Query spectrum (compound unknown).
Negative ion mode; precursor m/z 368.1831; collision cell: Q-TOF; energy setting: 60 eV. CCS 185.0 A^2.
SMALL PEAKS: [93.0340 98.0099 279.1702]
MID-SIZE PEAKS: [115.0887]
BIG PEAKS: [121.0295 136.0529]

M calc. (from [M+HCOO]-): 368.1831 - 44.9982 = 323.1849 Da
Accurate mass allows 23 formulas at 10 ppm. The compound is C16H25N3O4 (+1.2 ppm, 6 rings plus double bonds).
Working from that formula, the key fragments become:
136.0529 C6H6N3O-, loss of C11H20O5
121.0295 C7H5O2-, loss of C10H21N3O4
115.0887 C5H11N2O-, loss of C12H15NO5
93.0340 C6H5O-, loss of C11H21N3O5
Match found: C16H25N3O4 / COc1ccc(CCNC(=O)C(NC(N)=O)C(C)C)cc1OC
